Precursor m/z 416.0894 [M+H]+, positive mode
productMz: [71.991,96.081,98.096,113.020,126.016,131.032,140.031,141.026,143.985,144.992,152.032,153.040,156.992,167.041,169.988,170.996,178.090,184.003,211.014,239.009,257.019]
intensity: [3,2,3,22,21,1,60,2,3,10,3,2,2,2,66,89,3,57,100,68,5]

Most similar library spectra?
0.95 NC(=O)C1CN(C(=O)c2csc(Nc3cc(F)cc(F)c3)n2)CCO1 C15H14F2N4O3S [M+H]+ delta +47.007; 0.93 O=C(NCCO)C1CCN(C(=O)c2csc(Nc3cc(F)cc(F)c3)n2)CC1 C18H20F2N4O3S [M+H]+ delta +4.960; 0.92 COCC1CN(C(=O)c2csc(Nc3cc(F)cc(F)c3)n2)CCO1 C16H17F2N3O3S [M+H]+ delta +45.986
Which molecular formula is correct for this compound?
C17H19F2N3O3S2
Compound:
N-(3,5-difluorophenyl)-4-[4-(methanesulfonylmethyl)piperidine-1-carbonyl]-1,3-thiazol-2-amine
SMILES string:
CS(=O)(=O)CC1CCN(C(=O)c2csc(Nc3cc(F)cc(F)c3)n2)CC1
Instrument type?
Bruker timsTOF Pro 2
Energy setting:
60 eV
CCS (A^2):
193.1
